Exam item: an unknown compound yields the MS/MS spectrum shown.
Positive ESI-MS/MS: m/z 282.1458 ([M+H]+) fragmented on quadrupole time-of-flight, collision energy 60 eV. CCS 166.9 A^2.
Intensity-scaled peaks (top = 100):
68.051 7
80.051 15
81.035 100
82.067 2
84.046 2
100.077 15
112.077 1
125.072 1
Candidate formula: C13H19N3O4. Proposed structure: c1ccoc1CNC(=O)CN1CC(OC)CC1C(N)=O.
